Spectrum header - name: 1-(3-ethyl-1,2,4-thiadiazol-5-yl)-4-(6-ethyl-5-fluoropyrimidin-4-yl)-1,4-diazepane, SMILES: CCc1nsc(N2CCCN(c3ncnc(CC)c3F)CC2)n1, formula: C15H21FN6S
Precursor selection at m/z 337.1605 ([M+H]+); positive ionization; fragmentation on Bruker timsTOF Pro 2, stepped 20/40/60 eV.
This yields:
medium, 5-30%: 182.1090 [C9H13FN3+] 180.0933 [C9H11FN3+] 170.0748 [C7H12N3S+] 168.0933 [C8H11FN3+] 141.0482 [C6H9N2S+] 113.0171 [C4H5N2S+]. strong, 30-100%: 337.1607 [C15H22FN6S+] 154.0778 [C7H9FN3+].
